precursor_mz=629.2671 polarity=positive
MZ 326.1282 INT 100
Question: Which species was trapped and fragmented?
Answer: [2M+Na]+
Question: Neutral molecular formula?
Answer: C16H18FN3O2
Question: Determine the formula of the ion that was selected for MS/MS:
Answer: C32H36F2N6NaO4+
Question: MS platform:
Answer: Bruker timsTOF Pro 2
Question: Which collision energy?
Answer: 40 eV
Question: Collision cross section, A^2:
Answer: 247.0
